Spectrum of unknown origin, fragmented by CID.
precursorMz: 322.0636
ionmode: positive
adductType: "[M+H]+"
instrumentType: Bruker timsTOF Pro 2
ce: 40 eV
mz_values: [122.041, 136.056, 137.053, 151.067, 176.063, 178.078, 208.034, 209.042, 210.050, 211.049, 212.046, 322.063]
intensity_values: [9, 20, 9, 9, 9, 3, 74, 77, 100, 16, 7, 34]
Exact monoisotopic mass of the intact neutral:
321.0559
Elemental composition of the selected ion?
C12H12F4N3OS+
Annotate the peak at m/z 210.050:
C9H9FN3S+
Which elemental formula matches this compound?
C12H11F4N3OS
What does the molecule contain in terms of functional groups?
alcohol, thioether, benzene ring, trifluoromethyl, aryl fluoride
Compound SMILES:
Cn1c(SCC(O)C(F)(F)F)nnc1-c1ccc(F)cc1
